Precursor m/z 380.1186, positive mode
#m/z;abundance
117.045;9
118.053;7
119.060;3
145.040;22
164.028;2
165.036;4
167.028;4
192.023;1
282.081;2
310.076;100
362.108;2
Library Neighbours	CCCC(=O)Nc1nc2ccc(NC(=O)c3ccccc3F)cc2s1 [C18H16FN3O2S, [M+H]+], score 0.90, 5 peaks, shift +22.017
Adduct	[M+H]+
Formula	C19H17N5O2S
Fragments	310.076 C15H12N5OS+, 145.040 C8H5N2O+, 117.045 C7H5N2+
Name	N-(2-butanamido-1,3-benzothiazol-6-yl)-1H-pyrrolo[2,3-b]pyridine-4-carboxamide
Smiles	CCCC(=O)Nc1nc2ccc(NC(=O)c3ccnc4[nH]ccc34)cc2s1
Instrument	Bruker timsTOF Pro 2
Collision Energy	40 eV
Ccs	201.9
